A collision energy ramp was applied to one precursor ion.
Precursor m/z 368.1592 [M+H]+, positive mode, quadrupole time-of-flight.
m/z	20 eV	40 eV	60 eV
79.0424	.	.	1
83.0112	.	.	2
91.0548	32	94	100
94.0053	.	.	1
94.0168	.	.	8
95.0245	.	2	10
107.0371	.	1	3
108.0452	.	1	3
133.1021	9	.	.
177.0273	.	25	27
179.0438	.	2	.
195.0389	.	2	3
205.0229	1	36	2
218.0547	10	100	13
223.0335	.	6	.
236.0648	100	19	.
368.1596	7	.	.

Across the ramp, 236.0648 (C8H9F3N3O2+) is the base peak at the low end and 91.0548 (C7H7+) at the high end.
Fragments	236.0648 C8H9F3N3O2+; 218.0547 C8H7F3N3O+; 205.0229 C7H4F3N2O2+; 177.0273 C6H4F3N2O+; 95.0245 C4H3N2O+; 91.0548 C7H7+
Formula	C18H20F3N3O2
Smiles	CCC(Cc1ccccc1)N(C)C(=O)c1ccc(OCC(F)(F)F)nn1
